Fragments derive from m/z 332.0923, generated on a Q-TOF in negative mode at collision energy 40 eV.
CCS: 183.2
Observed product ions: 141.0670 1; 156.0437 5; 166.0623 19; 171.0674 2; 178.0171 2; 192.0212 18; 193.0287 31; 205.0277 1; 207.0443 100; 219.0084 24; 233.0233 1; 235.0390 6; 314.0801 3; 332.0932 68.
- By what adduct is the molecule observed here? [M-H]-
- Which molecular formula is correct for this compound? C15H16ClN5O2
- Detected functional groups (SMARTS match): amide; lactam; benzene ring; aryl chloride
- Annotated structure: c1ccc(Cl)c(-c2nc(NC(=O)C3CCC(=O)N3C)n(C)n2)c1
